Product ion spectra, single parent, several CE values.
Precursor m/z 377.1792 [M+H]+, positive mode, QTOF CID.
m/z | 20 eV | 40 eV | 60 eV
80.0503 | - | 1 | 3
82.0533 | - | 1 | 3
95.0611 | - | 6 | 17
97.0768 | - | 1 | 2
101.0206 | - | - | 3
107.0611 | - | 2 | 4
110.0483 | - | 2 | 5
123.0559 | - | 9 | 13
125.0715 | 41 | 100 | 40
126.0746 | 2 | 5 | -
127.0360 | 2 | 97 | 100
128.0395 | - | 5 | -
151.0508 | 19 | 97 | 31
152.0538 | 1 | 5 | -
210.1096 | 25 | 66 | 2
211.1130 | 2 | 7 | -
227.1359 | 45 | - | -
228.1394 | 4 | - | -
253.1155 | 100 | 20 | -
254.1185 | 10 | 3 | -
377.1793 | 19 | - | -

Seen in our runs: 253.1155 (C13H15F2N2O+) tops the low-energy scan, 127.0360 (C7H5F2+) tops the high-energy scan.
MolecularFormula: C19H22F2N4O2
Structure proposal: Cn1cccc(NC(=O)NC2CCCN(Cc3c(F)cccc3F)C2)c1=O
Assigned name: 1-{1-[(2,6-difluorophenyl)methyl]piperidin-3-yl}-3-(1-methyl-2-oxo-1,2-dihydropyridin-3-yl)urea
